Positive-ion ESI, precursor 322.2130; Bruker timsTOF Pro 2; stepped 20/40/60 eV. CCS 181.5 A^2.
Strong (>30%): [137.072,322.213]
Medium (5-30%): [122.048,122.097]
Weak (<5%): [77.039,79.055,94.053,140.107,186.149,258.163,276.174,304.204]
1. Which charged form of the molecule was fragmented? [M+H]+
2. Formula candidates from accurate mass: C17H27N3O3 (+1.5 ppm), C11H28N7O2P (+4.7 ppm), C17H27F4N (-7.0 ppm), C12H25F2N7O (-9.8 ppm); 16 CHNOPSFCl formulas within 10 ppm
3. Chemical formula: C17H27N3O3
4. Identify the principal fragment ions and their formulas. 137.072 C7H9N2O+; 122.097 C8H12N+; 122.048 C6H6N2O+; 94.053 C5H6N2+
5. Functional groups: amide, alcohol, piperidine, pyrazole
6. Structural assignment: CCOC1CC(O)C12CCN(C(=O)c1cc(C(C)C)[nH]n1)CC2
